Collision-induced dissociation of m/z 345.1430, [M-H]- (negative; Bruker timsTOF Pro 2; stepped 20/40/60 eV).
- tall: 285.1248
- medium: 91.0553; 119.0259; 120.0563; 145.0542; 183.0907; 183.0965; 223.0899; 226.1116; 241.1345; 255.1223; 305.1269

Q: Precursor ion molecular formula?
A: C16H20F3N2O3-
Q: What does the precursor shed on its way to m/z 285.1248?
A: F3H3
Q: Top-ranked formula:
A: C16H21F3N2O3
Q: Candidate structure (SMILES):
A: COc1c(C)cccc1CNC(=O)C1COCCN1CC(F)(F)F
